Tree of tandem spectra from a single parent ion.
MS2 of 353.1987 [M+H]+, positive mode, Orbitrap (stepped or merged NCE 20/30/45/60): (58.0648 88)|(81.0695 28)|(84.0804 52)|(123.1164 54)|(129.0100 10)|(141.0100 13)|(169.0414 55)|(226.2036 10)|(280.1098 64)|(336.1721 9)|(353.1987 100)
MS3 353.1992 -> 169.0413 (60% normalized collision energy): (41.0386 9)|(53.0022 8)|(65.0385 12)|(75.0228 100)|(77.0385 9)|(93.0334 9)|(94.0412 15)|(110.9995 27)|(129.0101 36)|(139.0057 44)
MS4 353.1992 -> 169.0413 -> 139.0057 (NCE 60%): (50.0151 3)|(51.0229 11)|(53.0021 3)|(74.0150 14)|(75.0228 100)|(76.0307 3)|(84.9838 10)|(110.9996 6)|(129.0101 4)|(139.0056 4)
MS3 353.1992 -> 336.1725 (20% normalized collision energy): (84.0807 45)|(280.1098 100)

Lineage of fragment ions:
C19H30ClN2O2+ -(C10H20N2O)-> C9H10ClO+
C19H30ClN2O2+ -(H3N)-> C19H27ClNO2+
So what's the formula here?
C19H29ClN2O2
Annotated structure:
CC1(C)CC(NC(=O)C(C)(C)Oc2ccc(Cl)cc2)CC(C)(C)N1
